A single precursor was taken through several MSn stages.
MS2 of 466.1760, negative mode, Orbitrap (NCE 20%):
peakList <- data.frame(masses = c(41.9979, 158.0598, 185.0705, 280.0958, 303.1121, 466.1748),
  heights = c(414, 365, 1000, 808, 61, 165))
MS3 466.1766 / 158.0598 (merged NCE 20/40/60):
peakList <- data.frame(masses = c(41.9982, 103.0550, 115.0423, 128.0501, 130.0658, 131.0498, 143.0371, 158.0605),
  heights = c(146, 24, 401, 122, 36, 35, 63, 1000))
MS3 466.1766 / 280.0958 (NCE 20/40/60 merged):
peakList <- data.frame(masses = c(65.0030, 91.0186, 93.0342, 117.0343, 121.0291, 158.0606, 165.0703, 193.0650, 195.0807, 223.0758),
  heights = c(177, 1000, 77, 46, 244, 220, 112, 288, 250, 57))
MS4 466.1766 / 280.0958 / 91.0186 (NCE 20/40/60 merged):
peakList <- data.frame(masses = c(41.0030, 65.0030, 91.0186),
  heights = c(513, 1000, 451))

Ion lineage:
C28H24N3O4-, minus C11H10N2O gives C17H14NO3-, minus C11H11NO2 gives C6H3O-
{"adduct": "[M-H]-", "formula": "C28H25N3O4", "smiles": "CN1C(=O)c2ccccc2C(C(=O)NCCc2c[nH]c3ccccc23)C1c1ccc2c(c1)OCO2"}
